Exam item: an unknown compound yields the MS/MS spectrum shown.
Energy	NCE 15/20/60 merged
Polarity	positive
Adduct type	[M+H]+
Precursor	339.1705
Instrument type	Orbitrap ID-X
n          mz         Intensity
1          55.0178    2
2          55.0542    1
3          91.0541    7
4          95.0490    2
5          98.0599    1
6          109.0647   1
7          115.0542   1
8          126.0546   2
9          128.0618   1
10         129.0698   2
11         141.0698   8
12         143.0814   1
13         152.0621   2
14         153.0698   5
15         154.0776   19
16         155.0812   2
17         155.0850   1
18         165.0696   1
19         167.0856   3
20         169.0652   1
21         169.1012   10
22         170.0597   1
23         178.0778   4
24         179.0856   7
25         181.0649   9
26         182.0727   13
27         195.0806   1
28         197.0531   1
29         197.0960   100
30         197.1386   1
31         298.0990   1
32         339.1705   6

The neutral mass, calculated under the [M+H]+ assumption, is 339.1705 - 1.0073 = 338.1632 Da.
Formula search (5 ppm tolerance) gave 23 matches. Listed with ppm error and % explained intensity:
C11H24FN6O3P +0.2 ppm, 91%
C20H22N2O3 +0.5 ppm, 99%
C10H20F2N8O3 +1.7 ppm, 81%
C14H23N6O2P +3.6 ppm, 90%
C10H23FN8O2S -4.9 ppm, 80%
Chosen: C20H22N2O3. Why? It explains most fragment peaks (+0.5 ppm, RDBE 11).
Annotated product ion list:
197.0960 C14H13O+, loss of C6H10N2O2
182.0727 C13H10O+, loss of C7H13N2O2
181.0649 C13H9O+, loss of C7H14N2O2
169.1012 C13H13+, loss of C7H10N2O3
154.0776 C12H10+, loss of C8H13N2O3
Identified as Cc1ccc(Oc2ccccc2CNC(=O)C2CCNC(=O)C2)cc1 (molecular formula C20H22N2O3).
